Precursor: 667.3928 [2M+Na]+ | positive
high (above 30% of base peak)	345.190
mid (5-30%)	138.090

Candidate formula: C16H26N4O3. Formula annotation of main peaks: 345.190 C16H26N4NaO3+, 138.090 C6H13NNaO+. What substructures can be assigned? alcohol, urea, pyrrolidine, pyrazole. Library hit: (2R)-2-(1-hydroxyethyl)-N-{[(2RS,3SR)-2-(1H-pyrazol-4-yl)oxan-3-yl]methyl}pyrrolidine-1-carboxamide. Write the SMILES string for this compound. C1(C(C)O)CCCN1C(=O)NCC1CCCOC1c1cn[nH]c1. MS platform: Bruker timsTOF Pro 2. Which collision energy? stepped 20/40/60 eV. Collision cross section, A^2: 252.3.
